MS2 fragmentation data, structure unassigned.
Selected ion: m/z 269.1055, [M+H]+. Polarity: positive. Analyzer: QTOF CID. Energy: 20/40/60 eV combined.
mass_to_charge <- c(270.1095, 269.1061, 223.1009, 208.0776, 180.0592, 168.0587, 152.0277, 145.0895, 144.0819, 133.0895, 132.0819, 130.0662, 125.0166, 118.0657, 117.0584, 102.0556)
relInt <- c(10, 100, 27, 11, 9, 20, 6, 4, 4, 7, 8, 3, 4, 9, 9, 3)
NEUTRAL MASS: 268.0979
PRECURSOR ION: C13H18ClN2O2+
FRAGMENTS: 223.1009 C12H16ClN2+, 208.0776 C11H13ClN2+, 180.0592 C10H11ClN+, 168.0587 C9H11ClN+, 133.0895 C9H11N+, 132.0819 C9H10N+, 118.0657 C8H8N+, 117.0584 C8H7N+
NEUTRAL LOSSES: CH2O2 (formic acid (or H2O + CO)) to 223.1009
DIAGNOSTIC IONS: 125.0166 = chlorobenzyl
FORMULA: C13H17ClN2O2
RDBE: 6
GROUPS: carboxylic acid; tertiary amine; aniline nitrogen; benzene ring; piperazine; aryl chloride
SMILES: Cc1ccc(Cl)cc1N1CCN(CC(=O)O)CC1
